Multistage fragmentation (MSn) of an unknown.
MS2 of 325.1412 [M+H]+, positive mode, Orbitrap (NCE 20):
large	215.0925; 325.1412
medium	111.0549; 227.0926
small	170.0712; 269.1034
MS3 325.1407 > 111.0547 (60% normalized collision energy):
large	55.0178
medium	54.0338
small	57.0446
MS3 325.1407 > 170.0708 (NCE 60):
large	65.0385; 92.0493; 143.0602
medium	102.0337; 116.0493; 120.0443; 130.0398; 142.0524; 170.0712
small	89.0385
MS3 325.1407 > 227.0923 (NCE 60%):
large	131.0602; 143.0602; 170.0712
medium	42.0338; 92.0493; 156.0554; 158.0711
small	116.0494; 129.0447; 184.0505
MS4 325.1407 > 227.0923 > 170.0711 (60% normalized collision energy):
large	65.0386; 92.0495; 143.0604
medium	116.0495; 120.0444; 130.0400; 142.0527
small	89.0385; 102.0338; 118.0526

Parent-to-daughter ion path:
C16H17N6O2+ -(C11H10N4O)-> C5H7N2O+
C16H17N6O2+ -(C6H9N3O2)-> C10H8N3+
C16H17N6O2+ -(C4H6N2O)-> C12H11N4O+ -(C2H3NO)-> C10H8N3+
Deduce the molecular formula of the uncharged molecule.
C16H16N6O2
Candidate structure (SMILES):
Cc1noc(CCN2CC(O)=C(c3nc4ccccc4[nH]3)C2=N)n1
